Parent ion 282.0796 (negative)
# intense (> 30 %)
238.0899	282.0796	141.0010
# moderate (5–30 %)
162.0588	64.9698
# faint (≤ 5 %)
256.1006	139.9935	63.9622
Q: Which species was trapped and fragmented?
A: [M-H]-
Q: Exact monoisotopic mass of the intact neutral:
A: 283.0878
Q: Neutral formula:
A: C13H17NO4S
Q: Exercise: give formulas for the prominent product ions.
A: 238.0899 C12H16NO2S-; 162.0588 C6H12NO2S-; 141.0010 C6H5O2S-
Q: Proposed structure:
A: CC1CCN(S(=O)(=O)c2ccc(C(=O)O)cc2)CC1
Q: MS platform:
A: Orbitrap ID-X
Q: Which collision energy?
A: 20% (normalized)
